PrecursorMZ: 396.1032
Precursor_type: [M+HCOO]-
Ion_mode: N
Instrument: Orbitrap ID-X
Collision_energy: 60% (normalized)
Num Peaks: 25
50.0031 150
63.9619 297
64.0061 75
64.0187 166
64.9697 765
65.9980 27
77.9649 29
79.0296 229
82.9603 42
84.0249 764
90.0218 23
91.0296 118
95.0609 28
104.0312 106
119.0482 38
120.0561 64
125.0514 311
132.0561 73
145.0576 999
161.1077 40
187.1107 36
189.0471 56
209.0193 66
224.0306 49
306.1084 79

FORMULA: C13H19F2N3O4S
GROUPS: carboxylic acid, sulfonamide, piperidine, pyrazole
SMILES: Cc1nn(C)c(S(=O)(=O)N2CCCC(CC(=O)O)C2)c1C(F)F
